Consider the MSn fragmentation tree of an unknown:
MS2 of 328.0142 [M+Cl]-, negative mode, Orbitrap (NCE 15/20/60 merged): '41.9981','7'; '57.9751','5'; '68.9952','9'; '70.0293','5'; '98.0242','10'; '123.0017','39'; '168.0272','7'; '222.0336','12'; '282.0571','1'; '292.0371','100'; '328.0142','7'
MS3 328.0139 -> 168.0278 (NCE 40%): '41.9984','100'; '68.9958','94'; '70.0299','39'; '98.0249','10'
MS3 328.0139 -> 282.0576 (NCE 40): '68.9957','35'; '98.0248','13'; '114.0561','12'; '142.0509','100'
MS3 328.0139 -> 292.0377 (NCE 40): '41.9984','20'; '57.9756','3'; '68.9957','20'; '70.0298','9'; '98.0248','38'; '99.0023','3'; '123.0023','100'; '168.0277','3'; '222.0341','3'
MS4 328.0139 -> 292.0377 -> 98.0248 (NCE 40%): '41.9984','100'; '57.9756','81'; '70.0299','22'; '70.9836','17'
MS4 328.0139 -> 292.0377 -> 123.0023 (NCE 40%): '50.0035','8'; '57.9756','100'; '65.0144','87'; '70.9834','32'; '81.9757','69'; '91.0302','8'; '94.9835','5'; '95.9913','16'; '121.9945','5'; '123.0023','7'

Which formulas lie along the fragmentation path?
C10H10ClF3N3O2S- -(C5H5ClN2S)-> C5H5F3NO2-
C10H10ClF3N3O2S- -(ClH)-> C10H9F3N3O2S- -(C6H5F3N2S)-> C4H4NO2-
C10H10ClF3N3O2S- -(ClH)-> C10H9F3N3O2S- -(C5H6F3NO2)-> C5H3N2S-
1. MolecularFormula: C10H10F3N3O2S
2. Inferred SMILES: CC(O)(CNC(=O)c1csc2cncn12)C(F)(F)F
